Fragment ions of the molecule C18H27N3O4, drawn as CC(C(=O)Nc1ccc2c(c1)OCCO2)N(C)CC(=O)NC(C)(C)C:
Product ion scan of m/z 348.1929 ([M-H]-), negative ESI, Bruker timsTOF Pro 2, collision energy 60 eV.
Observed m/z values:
122.025:100[C6H4NO2-] 94.030:30[C5H4NO-] 149.012:14[C7H3NO3-] 121.017:11[C6H3NO2-] 95.013:2
